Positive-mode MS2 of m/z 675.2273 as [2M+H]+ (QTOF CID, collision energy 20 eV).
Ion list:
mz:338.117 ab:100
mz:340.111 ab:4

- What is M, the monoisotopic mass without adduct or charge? 337.1096
- What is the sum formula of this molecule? C15H19N3O4S
